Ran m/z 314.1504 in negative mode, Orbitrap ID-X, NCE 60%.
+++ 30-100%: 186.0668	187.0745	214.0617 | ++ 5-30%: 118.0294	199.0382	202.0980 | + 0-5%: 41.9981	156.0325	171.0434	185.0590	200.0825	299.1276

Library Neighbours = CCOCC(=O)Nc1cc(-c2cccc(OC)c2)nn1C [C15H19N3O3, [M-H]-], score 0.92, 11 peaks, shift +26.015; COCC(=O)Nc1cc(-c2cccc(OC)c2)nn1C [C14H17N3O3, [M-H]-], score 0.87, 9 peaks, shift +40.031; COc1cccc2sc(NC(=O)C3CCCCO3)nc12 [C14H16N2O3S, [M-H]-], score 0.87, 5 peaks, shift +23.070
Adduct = [M-H]-
Formula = C17H21N3O3
Diagnostic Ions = 41.9981 = cyanate
Groups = amide; methoxy; benzene ring; pyrazole
Smiles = N(C(=O)C1CCOCC1)c1cc(-c2cccc(OC)c2)nn1C
